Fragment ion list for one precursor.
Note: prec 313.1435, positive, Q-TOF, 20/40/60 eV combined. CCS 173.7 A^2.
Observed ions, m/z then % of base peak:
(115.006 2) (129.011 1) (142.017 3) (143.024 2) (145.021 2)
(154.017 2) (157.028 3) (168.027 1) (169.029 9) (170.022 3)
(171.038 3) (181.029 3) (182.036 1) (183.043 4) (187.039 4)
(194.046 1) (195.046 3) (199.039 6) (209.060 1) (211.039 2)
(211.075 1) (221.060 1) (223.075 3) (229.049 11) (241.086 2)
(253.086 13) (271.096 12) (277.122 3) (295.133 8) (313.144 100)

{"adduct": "[M+H]+", "formula": "C14H21ClN4O2", "groups": "alcohol; pyrrolidine; pyrimidine; aryl chloride", "smiles": "CC1CC(O)CN1c1ncc(Cl)c(N2CC(O)CC2C)n1"}
